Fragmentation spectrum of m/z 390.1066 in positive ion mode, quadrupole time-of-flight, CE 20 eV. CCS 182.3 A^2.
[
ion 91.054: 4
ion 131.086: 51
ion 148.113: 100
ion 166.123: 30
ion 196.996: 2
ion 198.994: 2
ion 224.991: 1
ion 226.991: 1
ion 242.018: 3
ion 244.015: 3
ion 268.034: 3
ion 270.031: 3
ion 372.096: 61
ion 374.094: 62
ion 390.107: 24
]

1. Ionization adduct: [M+H]+
2. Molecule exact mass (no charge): 389.0990
3. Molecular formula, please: C20H24BrNO2
4. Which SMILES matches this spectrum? Cc1cc(CCC(=O)NC(C)C(O)Cc2ccccc2)ccc1Br
